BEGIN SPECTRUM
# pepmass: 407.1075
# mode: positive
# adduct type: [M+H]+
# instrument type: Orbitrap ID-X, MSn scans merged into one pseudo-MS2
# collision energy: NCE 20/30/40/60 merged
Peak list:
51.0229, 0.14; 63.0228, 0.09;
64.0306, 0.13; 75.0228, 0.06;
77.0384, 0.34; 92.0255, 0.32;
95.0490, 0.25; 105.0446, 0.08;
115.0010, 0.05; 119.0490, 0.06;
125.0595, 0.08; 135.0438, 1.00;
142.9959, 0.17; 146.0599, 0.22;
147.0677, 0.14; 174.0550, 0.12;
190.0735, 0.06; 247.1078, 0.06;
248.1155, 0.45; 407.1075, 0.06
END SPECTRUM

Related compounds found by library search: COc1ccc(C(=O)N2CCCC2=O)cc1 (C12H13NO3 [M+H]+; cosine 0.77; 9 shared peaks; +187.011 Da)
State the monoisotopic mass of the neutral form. 406.0999
Which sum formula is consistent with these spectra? C19H19FN2O5S
Note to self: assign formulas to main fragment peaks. 248.1155 C13H16N2O3+; 147.0677 C9H9NO+; 146.0599 C9H8NO+; 142.9959 C6H4FOS+; 95.0490 C6H7O+; 92.0255 C6H4O+; 77.0384 C6H5+; 64.0306 C5H4+
Peaks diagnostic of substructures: 77.0384 = phenyl
Determine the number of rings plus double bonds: 11
Give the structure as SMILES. COCCNc1oc(-c2ccc(OC)cc2)nc1S(=O)(=O)c1ccc(F)cc1
